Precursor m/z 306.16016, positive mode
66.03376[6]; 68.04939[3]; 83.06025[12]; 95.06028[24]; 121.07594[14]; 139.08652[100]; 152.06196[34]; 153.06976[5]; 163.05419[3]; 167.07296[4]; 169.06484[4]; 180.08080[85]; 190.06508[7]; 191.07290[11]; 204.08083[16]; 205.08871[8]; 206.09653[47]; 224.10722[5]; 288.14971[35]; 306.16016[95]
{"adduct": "[M+H]+", "formula": "C19H19N3O", "fragments": "288.14971 C19H18N3+, 206.09653 C15H12N+, 180.08080 C13H10N+, 139.08652 C7H11N2O+, 95.06028 C5H7N2+", "smiles": "Cc1ccn(CC(O)Cn2c3ccccc3c3ccccc32)n1", "instrument": "Orbitrap ID-X, MSn scans merged into one pseudo-MS2", "collision_energy": "stepped or merged NCE 20/30/40/60"}
